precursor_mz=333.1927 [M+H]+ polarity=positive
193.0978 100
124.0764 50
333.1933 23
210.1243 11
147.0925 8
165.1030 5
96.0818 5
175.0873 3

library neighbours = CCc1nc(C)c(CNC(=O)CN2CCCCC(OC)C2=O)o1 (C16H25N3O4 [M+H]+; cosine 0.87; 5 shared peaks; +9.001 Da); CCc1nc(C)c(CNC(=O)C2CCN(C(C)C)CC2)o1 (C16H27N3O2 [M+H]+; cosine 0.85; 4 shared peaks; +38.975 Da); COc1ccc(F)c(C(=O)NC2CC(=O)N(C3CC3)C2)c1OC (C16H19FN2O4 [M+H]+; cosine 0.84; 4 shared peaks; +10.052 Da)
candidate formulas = C17H24N4O3 (+1.8 ppm), C15H29N2O4P (-3.2 ppm), C17H29FO3S (+9.9 ppm); 26 CHNOPSFCl formulas within 10 ppm
formula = C17H24N4O3
smiles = Cn1cc(C(=O)NC2CC(=O)N(C3CC3)C2)c(C2CCOCC2)n1
instrument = Bruker timsTOF Pro 2
collision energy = 20 eV
ccs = 179.4
